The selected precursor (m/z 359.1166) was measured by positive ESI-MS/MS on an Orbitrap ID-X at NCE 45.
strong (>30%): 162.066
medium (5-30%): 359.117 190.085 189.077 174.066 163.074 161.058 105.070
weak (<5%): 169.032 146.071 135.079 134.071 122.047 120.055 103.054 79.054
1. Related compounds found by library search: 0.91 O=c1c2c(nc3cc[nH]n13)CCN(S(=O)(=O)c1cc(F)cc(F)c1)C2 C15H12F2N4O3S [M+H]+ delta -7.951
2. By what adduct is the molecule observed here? [M+H]+
3. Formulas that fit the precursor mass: C14H22ClF3N2OS (-0.1 ppm), C17H18N4O3S (-1.8 ppm), C12H21F2N2O6P (-3.4 ppm), C10H18N10OS2 (-3.7 ppm), C10H24ClN6O2PS (-4.0 ppm); 52 CHNOPSFCl formulas within 5 ppm
4. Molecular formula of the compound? C17H18N4O3S
5. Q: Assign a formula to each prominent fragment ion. 162.066 C8H8N3O+; 161.058 C8H7N3O+; 105.070 C8H9+
6. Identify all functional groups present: sulfonamide; benzene ring; pyrazole; pyrimidine
7. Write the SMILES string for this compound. CCc1ccccc1S(=O)(=O)N1CCc2nc3cc[nH]n3c(=O)c2C1
